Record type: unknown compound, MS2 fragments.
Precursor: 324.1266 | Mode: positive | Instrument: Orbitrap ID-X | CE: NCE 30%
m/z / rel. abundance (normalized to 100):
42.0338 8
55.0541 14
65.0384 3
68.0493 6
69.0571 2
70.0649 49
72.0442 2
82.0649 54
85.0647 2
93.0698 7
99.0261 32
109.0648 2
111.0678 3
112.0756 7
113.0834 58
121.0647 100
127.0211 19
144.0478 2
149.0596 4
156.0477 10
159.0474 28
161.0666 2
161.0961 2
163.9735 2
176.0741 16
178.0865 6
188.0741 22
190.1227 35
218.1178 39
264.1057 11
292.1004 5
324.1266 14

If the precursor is [M+H]+, then M = 324.1266 - 1.0073 = 323.1193 Da.
5 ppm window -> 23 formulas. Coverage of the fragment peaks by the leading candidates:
C16H21NO4S +0.6 ppm, 99%
C9H21N7O2S2 -1.5 ppm, 92%
C11H22ClN5O2S +3.2 ppm, 96%
C10H22N5O3PS +3.8 ppm, 99%
Coverage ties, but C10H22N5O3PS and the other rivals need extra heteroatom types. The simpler C16H21NO4S is right (+0.6 ppm; RDBE 7).
Main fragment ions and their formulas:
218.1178 C13H16NO2+, loss of C3H6O2S
190.1227 C12H16NO+, loss of C4H6O3S
121.0647 C8H9O+, loss of C8H13NO3S
113.0834 C6H11NO+, loss of C10H11O3S
99.0261 C5H7S+, loss of C11H15NO4
82.0649 C5H8N+, loss of C11H14O4S
70.0649 C4H8N+, loss of C12H14O4S; pyrrolinium (proline/pyrrolidine immonium)
Rough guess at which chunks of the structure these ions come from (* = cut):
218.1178 *C1CCN(C(=O)COc2ccc(C)cc2)C1
121.0647 *COc1ccc(C)cc1
113.0834 *CC(=O)N1CCC(*)C1
70.0649 *C1CCN(*)C1
Annotation: O=C(CSC1CCN(C(=O)COc2ccc(C)cc2)C1)OC, C16H21NO4S
